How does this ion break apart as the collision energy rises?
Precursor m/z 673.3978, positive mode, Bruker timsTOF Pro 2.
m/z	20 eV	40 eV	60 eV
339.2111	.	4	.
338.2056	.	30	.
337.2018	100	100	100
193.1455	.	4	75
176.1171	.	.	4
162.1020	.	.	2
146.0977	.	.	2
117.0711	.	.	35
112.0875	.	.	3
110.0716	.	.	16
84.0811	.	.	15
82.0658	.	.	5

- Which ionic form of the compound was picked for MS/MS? [2M+H]+
- Product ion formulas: 337.2018 C20H25N4O+; 193.1455 C10H17N4+; 117.0711 C9H9+; 110.0716 C5H8N3+; 84.0811 C5H10N+
- What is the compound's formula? C20H24N4O
- Proposed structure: C1CN(C(=O)C2CCc3ccccc32)CCC1Nc1ccc(C)nn1
